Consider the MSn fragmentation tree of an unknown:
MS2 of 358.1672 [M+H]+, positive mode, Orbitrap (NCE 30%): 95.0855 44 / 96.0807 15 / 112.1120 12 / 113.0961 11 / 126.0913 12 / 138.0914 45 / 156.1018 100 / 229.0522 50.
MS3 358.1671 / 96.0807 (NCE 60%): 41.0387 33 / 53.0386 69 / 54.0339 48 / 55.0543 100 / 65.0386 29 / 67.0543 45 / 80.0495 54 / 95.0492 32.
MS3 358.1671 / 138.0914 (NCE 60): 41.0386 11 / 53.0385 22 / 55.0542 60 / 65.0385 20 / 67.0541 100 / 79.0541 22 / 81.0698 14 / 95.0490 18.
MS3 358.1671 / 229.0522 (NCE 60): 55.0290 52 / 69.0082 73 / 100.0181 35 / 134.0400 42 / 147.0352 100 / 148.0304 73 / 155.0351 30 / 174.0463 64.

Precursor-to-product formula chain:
C18H21FN5O2+, minus C12H11FN4O2 gives C6H10N+
C18H21FN5O2+, minus C10H9FN4O gives C8H12NO+
C18H21FN5O2+, minus C7H15NO gives C11H6FN4O+
Write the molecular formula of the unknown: C18H20FN5O2. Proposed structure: N#Cc1c(F)cccc1-n1ccc(NC(=O)N2CCC(CCO)CC2)n1.
